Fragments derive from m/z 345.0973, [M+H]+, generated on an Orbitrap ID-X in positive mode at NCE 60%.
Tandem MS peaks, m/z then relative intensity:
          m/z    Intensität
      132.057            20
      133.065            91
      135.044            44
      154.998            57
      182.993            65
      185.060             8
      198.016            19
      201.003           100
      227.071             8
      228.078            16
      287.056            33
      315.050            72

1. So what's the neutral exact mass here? 344.0896
2. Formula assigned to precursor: C18H17O7+
3. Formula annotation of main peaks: 315.050 C16H11O7+, 287.056 C15H11O6+
4. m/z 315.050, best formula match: C16H11O7+
5. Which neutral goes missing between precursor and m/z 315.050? C2H6
6. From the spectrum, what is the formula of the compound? C18H16O7
7. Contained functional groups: phenol; methoxy; benzene ring
8. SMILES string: c1(-c2cc(=O)c3c(O)c(OC)c(O)c(OC)c3o2)ccc(OC)cc1
9. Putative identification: Nevadensin
10. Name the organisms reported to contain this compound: Mentha x piperita, Limnophila geoffrayi, Ocimum americanum, Helianthus annuus and others
